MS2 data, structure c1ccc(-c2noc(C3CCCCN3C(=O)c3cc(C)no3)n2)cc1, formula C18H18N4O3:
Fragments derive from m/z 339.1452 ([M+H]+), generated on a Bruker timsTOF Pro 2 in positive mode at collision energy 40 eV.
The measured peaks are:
Mz = np.array([82.029,84.081,110.024,193.098])
int = np.array([35,12,100,88])
CCS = 181.0
